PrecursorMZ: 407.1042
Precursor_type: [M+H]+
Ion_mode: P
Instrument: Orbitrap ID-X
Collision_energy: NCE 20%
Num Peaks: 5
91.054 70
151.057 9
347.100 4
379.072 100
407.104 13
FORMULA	C20H17F3N2O2S
FRAGMENTS	379.072 C18H14F3N2O2S+; 91.054 C7H7+
SMILES	[S+]([O-])(CC)c1nc(-c2cccc(OCc3ccccc3)c2)cc(C(F)(F)F)n1
NAME	BETP
